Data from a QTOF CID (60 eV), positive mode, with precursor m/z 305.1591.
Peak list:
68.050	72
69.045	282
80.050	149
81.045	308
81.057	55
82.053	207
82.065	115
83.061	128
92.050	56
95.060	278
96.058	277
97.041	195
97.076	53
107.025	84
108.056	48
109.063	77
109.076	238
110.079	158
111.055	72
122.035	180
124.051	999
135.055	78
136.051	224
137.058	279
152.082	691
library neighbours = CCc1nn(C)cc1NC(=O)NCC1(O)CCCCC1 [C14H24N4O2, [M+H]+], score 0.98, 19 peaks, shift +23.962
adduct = [M+H]+
formula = C13H19F3N4O
fragments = 152.082 C7H10N3O+; 137.058 C6H8F3+; 124.051 C5H6N3O+; 95.060 C5H7N2+; 81.045 C4H5N2+
groups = urea, pyrazole, trifluoromethyl
smiles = CCc1nn(C)cc1NC(=O)NC(C)(C1CC1)C(F)(F)F
name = 3-(2-cyclopropyl-1,1,1-trifluoropropan-2-yl)-1-(3-ethyl-1-methyl-1H-pyrazol-4-yl)urea
